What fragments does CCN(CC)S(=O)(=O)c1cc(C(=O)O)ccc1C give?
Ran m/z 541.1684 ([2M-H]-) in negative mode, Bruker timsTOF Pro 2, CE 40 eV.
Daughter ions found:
136.043 (68) [C4H10NO2S-] 154.009 (4) [C7H6O2S-] 226.090 (50) [C11H16NO2S-] 270.081 (100) [C12H16NO4S-]
CCS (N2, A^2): 221.7
